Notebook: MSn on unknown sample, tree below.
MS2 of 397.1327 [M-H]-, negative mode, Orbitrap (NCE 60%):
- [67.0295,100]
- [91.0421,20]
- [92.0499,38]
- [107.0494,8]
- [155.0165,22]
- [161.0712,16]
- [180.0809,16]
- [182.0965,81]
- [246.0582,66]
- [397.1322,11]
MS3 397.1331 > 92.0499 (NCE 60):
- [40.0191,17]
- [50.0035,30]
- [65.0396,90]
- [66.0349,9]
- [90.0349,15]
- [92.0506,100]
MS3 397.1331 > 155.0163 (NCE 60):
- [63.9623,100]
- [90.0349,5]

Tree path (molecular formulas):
C20H21N4O3S- -(C14H15N3O3S)-> C6H6N-
C20H21N4O3S- -(C13H14N4O)-> C7H7O2S-
1. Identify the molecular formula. C20H22N4O3S
2. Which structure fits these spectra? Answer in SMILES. c1(S(=O)(=O)Nc2ccccc2C(=O)NCCCn2ccnc2)ccc(C)cc1
